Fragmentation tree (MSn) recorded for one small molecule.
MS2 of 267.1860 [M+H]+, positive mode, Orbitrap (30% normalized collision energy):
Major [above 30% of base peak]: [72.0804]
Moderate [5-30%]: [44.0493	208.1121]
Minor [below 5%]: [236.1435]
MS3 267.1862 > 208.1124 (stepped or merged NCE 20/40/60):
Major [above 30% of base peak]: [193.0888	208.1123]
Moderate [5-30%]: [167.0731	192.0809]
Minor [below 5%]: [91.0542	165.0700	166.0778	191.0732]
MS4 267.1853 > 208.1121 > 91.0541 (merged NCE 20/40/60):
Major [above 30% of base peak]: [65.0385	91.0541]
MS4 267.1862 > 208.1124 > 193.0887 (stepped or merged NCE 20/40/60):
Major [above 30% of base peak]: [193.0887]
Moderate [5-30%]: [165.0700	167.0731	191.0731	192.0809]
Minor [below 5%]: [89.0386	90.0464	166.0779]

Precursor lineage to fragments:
C18H23N2+ -(C3H9N)-> C15H14N+ -(C8H7N)-> C7H7+
C18H23N2+ -(C3H9N)-> C15H14N+ -(CH3)-> C14H11N+
1. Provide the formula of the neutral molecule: C18H22N2
2. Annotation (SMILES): CNCCCN1c2ccccc2CCc2ccccc21
3. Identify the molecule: desipramine
